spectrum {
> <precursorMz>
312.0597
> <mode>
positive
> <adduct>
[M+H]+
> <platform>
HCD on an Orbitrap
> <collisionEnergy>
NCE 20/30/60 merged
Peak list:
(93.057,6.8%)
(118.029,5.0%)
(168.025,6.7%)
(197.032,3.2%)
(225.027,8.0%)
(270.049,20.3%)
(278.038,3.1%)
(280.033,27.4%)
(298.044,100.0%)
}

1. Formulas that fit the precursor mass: C15H12ClF2NO2 (-0.1 ppm), C14H12F2NO3P (+0.4 ppm), C13H8F3N3O3 (+2.1 ppm), C10H13Cl2F2N5 (+2.6 ppm); 32 CHNOPSFCl formulas within 5 ppm
2. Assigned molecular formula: C13H8F3N3O3
3. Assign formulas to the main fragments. 298.044 C12H7F3N3O3+, 280.033 C12H5F3N3O2+, 270.049 C11H7F3N3O2+
4. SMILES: COC(=O)c1cnn2c(C(F)(F)F)cc(-c3ccco3)nc12
5. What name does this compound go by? methyl 5-(2-furyl)-7-(trifluoromethyl)pyrazolo[1,5-a]pyrimidine-3-carboxylate
